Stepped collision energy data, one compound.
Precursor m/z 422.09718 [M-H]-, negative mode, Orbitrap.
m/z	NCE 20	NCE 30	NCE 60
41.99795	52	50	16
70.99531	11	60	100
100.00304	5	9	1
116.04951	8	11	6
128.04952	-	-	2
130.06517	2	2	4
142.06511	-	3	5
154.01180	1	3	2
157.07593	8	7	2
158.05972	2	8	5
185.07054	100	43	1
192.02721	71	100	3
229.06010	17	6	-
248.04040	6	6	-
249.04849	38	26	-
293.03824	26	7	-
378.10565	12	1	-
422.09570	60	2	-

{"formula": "C22H18FN3O3S", "smiles": "Cc1nc(-c2ccccc2F)sc1C(=O)NC(Cc1c[nH]c2ccccc12)C(=O)O"}
